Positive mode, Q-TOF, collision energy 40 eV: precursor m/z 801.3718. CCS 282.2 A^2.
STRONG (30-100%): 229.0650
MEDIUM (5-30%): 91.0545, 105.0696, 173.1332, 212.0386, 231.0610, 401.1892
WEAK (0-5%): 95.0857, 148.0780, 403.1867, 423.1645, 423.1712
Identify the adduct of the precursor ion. [2M+H]+
What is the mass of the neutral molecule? 400.1821
What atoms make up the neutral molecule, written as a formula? C22H28N2O3S
Which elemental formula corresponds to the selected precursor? C44H57N4O6S2+
Annotation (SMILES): c1cccc(C2(CNS(=O)(=O)c3ccc(CNC(C)=O)cc3)CCCCC2)c1
